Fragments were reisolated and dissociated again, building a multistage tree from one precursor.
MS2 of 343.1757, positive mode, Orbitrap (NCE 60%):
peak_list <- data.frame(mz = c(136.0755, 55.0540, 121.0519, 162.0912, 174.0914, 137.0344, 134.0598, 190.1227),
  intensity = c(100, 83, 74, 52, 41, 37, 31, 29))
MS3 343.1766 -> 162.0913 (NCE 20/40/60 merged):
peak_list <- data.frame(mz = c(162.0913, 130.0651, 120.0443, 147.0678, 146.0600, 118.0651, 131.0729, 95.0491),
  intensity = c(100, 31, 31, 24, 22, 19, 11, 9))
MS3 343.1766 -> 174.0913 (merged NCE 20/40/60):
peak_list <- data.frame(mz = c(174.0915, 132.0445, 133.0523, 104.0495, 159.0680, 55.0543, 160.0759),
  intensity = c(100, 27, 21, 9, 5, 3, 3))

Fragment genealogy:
C18H23N4O3+ -(C8H11N3O2)-> C10H12NO+
C18H23N4O3+ -(C7H11N3O2)-> C11H12NO+
- Precursor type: [M+H]+
- What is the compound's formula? C18H22N4O3
- Compound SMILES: COc1ccccc1N1CCC(NC(=O)c2ccc(=O)n(C)n2)CC1
